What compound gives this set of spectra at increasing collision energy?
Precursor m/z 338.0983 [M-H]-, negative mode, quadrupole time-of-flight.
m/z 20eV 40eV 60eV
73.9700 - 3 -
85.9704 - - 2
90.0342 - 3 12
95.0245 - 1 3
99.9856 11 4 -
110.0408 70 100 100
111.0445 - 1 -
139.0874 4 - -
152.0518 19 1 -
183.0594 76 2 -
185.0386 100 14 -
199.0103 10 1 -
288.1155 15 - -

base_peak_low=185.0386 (C7H9N2O2S-); base_peak_high=110.0408 (C6H5FN-)
{"formula": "C15H18FN3O3S", "smiles": "n1c(CC(C)C)noc1CS(=O)CC(=O)Nc1cccc(F)c1", "name": "N-(3-fluorophenyl)-2-{[3-(2-methylpropyl)-1,2,4-oxadiazol-5-yl]methanesulfinyl}acetamide"}
